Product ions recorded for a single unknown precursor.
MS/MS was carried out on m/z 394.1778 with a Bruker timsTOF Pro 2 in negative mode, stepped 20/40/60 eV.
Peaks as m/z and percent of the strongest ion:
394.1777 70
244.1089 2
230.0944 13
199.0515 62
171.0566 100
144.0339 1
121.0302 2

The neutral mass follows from [M-H]- as 394.1778 + 1.0073 = 395.1851 Da.
10 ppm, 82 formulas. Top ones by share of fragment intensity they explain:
C15H25N9O2S -0.3 ppm, 100%
C22H25N3O4 +1.4 ppm, 100%
C19H26FN3O5 -1.4 ppm, 100%
Result: C22H25N3O4 (+1.4 ppm, RDBE 12). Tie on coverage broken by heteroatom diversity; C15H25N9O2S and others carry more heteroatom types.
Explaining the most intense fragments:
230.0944 C12H12N3O2-, loss of C10H12O2
199.0515 C11H7N2O2-, loss of C11H17NO2
171.0566 C10H7N2O-, loss of C12H17NO3
Spectrum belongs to N-[2-(3,4-dimethoxyphenyl)ethyl]-N-methyl-3-(4-oxo-3,4-dihydroquinazolin-2-yl)propanamide (C22H25N3O4); structure given as COc1ccc(CCN(C)C(=O)CCc2nc3ccccc3c(=O)[nH]2)cc1OC.
